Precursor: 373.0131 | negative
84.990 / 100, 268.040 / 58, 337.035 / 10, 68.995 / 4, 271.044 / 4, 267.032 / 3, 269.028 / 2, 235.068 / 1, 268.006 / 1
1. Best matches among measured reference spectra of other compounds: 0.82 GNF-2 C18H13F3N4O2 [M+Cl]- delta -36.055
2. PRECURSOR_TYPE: [M+Cl]-
3. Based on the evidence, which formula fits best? C16H10ClF3N2O
4. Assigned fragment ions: 337.035 C16H9ClF3N2O-, 271.044 C15H9ClFN2-, 84.990 CF3O-, 68.995 CF3-
5. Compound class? Aminoquinolines and derivatives
6. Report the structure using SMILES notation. FC(F)(F)Oc1ccc(Nc2ccc3cccc(Cl)c3n2)cc1
7. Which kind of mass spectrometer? Orbitrap ID-X
8. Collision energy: NCE 60
